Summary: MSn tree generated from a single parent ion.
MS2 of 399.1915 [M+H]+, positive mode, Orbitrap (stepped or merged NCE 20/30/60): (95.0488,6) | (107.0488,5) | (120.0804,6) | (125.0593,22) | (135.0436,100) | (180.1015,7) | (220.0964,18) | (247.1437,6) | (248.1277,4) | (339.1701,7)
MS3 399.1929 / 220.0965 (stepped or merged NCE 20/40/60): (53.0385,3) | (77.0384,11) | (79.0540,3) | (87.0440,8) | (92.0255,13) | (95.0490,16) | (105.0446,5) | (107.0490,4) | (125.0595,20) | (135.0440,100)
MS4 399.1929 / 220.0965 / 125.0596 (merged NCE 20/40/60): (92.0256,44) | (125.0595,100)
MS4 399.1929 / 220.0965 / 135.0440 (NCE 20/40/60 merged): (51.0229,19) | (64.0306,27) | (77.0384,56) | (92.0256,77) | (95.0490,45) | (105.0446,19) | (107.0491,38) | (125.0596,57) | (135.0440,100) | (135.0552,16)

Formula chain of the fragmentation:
C22H27N2O5+, minus C10H13NO2 gives C12H14NO3+, minus C4H7NO gives C8H7O2+
What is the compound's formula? C22H26N2O5
Propose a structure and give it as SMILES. COC(=O)C(Cc1ccccc1)NC(=O)CCCNC(=O)c1cccc(OC)c1
